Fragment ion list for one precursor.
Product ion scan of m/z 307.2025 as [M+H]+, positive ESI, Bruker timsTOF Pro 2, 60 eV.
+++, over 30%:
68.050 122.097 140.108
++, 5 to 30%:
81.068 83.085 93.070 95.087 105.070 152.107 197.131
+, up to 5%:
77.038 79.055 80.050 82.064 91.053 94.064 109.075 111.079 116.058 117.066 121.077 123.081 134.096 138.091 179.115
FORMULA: C17H26N2O3
SMILES: O=C(CC1CCCC1)NCC(=O)N1CC2CC3CC2C1C3O
